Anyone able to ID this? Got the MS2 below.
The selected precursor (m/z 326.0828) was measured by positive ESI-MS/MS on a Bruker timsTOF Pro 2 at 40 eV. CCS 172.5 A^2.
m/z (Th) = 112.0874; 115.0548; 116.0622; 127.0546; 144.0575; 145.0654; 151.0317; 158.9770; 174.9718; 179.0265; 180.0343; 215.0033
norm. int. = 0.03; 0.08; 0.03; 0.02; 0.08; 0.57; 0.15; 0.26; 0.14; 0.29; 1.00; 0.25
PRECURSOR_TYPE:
[M+H]+
Which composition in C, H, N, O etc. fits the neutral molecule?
C15H17Cl2N3O
What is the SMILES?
Clc1ccc2c(c1Cl)OCCCC2NCCn1cccn1
